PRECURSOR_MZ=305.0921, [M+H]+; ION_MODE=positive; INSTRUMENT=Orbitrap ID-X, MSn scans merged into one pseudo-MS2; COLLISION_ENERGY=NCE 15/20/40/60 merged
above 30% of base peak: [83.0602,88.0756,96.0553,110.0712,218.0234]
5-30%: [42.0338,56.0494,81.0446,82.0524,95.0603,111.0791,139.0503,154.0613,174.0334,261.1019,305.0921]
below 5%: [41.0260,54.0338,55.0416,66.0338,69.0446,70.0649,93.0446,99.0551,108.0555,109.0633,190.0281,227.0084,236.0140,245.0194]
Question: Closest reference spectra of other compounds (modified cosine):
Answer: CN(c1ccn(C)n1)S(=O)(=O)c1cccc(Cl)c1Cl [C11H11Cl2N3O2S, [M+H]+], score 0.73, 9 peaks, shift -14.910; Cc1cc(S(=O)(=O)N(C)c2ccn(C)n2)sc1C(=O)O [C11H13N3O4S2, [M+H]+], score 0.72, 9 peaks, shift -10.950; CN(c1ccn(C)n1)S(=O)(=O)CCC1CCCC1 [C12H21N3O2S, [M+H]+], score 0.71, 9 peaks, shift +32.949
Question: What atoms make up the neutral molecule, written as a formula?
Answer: C10H16N4O5S
Question: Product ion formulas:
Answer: 218.0234 C6H8N3O4S+; 174.0334 C5H8N3O2S+; 110.0712 C5H8N3+; 96.0553 C4H6N3+; 88.0756 C4H10NO+; 83.0602 C4H7N2+; 82.0524 C4H6N2+; 81.0446 C4H5N2+
Question: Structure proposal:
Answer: Cn1nccc1C(NS(=O)(=O)N1CCOCC1)C(=O)O
